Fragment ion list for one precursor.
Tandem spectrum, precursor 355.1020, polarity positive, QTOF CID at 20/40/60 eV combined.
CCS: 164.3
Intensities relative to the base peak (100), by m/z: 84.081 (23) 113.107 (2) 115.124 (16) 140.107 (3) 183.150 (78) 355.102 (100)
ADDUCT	[M+H]+
FORMULA	C16H23BrN2O2
GROUPS	amide; secondary amine; benzene ring; pyrrolidine; aryl bromide
SMILES	O=C(CCCOc1ccccc1Br)N1CCC(CNC)C1
